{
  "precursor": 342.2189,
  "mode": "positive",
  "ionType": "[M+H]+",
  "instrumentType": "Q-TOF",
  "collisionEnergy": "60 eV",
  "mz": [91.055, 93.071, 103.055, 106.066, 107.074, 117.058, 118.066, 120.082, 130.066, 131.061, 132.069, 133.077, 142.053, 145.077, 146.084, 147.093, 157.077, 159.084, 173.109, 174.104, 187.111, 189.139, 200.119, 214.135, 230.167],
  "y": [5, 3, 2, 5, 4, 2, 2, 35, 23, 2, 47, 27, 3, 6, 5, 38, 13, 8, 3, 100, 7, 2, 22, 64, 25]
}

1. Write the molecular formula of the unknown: C20H27N3O2
2. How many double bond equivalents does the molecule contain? 9
3. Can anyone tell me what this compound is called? N-[3-tert-butyl-1-(3-methylphenyl)-1H-pyrazol-5-yl]oxane-4-carboxamide
4. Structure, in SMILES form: c1c(C)cccc1-n1nc(C(C)(C)C)cc1NC(=O)C1CCOCC1
